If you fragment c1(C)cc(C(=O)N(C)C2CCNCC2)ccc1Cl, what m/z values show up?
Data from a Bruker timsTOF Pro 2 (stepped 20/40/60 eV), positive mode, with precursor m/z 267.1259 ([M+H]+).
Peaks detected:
84.081 : 641
89.039 : 161
99.000 : 96
125.016 : 654
153.011 : 999
184.053 : 109
267.127 : 954
Ion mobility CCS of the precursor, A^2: 166.6
